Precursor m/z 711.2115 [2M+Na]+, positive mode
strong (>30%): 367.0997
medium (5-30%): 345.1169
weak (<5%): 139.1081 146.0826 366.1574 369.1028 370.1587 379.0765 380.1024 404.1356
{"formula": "C14H18F2N4O2S", "smiles": "Cc1nnc(C(NS(=O)(=O)c2cc(F)c(C)cc2F)C(C)C)[nH]1", "instrument": "Bruker timsTOF Pro 2", "collision_energy": "40 eV", "ccs": "260.8"}
